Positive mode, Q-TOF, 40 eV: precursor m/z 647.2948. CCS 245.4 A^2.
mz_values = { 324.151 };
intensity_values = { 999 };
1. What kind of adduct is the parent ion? [2M+H]+
2. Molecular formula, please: C19H18FN3O
3. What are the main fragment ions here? 324.151 C19H19FN3O+
